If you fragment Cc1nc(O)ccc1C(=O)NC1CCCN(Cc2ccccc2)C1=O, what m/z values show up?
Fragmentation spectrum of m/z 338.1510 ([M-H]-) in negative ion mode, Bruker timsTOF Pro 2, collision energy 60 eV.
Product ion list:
66.0354 44 C4H4N-
90.0346 23 C6H4N-
107.0381 470 C6H5NO-
108.0459 999 C6H6NO-
133.0400 100 C7H5N2O-
135.0322 28 C7H5NO2-
136.0404 54 C7H6NO2-
